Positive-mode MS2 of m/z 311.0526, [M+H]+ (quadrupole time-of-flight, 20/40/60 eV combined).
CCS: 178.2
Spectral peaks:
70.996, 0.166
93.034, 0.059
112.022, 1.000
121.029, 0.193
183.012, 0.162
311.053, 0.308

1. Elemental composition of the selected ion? C13H15N2O3S2+
2. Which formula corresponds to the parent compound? C13H14N2O3S2
3. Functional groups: amide, sulfone, benzene ring, thiazole
4. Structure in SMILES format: Cc1nc(CNC(=O)c2ccc(S(C)(=O)=O)cc2)cs1
